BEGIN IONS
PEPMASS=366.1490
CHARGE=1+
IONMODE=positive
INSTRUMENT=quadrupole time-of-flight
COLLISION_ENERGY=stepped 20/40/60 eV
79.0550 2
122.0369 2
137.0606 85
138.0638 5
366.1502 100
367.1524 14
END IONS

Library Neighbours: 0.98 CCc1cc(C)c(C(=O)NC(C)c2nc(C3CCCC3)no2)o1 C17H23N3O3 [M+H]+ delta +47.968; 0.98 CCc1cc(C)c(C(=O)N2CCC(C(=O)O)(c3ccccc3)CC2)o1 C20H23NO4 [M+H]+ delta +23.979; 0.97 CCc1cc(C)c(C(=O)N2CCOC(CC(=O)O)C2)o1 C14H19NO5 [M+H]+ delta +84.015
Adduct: [M+H]+
Neutral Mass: 365.1409
Formula: C17H23N3O4S
Fragments: 137.0606 C8H9O2+
Smiles: CCc1cc(C)c(C(=O)N2CCS(=O)(=O)CC2c2cnn(CC)c2)o1
Name: 3-(1-ethyl-1H-pyrazol-4-yl)-4-(5-ethyl-3-methylfuran-2-carbonyl)-1lambda6-thiomorpholine-1,1-dione
